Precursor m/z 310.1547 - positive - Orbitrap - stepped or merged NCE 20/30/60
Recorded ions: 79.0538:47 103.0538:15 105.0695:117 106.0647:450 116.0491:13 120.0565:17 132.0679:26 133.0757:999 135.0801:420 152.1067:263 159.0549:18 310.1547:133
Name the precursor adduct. [M+H]+. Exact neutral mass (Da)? 309.1477. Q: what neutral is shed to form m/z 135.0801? C9H9N3O. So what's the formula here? C18H19N3O2. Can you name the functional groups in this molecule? methoxy; urea; benzene ring; indole. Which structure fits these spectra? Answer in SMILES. c1ccc2[nH]cc(NC(=O)NCCc3cccc(OC)c3)c2c1.
